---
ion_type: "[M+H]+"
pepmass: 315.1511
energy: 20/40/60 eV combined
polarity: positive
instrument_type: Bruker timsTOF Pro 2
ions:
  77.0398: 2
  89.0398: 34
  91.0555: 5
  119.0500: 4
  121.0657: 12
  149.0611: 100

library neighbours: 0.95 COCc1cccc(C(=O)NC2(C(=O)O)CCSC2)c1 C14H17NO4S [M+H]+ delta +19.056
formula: C18H19FN2O2
smiles: COCc1cccc(C(=O)N2CCN(C)c3cc(F)ccc32)c1
